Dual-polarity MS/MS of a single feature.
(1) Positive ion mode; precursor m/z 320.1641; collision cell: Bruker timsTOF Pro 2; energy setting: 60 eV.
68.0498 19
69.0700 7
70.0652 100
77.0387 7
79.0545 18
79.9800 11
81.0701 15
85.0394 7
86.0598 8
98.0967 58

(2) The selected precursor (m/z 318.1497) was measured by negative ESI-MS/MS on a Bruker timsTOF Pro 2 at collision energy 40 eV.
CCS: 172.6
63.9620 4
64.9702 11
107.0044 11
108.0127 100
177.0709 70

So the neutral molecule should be 319.1568 from 320.1641 as [M+H]+; 319.1570 from 318.1497 as [M-H]-.
formula	C13H25N3O4S
fragments	from the [M+H]+ precursor, 98.0967 C6H12N+; 81.0701 C6H9+; 79.0545 C6H7+; 70.0652 C4H8N+; 68.0498 C4H6N+
smiles	CCNS(=O)(=O)C1CCN(C(=O)NCCC2CCOC2)C1
